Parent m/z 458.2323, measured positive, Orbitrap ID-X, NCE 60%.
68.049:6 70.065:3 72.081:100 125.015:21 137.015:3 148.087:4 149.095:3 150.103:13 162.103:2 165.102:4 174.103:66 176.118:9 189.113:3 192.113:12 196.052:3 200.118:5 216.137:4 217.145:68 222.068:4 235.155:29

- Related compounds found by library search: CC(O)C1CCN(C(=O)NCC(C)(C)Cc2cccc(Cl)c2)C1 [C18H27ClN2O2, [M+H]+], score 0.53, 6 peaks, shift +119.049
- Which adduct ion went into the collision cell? [M+H]+
- Which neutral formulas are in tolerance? C24H32ClN5O2 (+1.2 ppm), C14H32F5N7O2S (-1.8 ppm), C20H40ClNO6S (-3.2 ppm), C16H37Cl2N9S (-4.3 ppm); 63 CHNOPSFCl formulas within 5 ppm
- Proposed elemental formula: C24H32ClN5O2
- Loss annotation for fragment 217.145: C12H16ClNO2
- Informative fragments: 125.015 = chlorobenzyl
- Is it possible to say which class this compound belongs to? Piperazines
- Structure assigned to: Ipatasertib
- Output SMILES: CC(C)NCC(C(=O)N1CCN(c2ncnc3c2C(C)CC3O)CC1)c1ccc(Cl)cc1
